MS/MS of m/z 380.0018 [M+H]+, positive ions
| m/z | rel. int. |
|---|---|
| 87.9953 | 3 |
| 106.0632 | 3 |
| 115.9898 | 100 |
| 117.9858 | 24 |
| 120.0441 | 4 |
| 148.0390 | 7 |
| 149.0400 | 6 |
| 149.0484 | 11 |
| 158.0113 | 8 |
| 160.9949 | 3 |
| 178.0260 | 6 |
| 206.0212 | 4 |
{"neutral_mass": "378.9938", "formula": "C13H9Cl2F2N3O4", "fragments": "158.0113 C5H5ClN3O+; 148.0390 C8H6NO2+; 120.0441 C7H6NO+", "smiles": "O=C(Cn1cc(Cl)c(=O)[nH]c1=O)Nc1ccc(OC(F)F)c(Cl)c1", "name": "2-(5-chloro-2,4-dioxo-1,2,3,4-tetrahydropyrimidin-1-yl)-N-[3-chloro-4-(difluoromethoxy)phenyl]acetamide", "instrument": "Bruker timsTOF Pro 2", "collision_energy": "60 eV", "ccs": "187.4"}
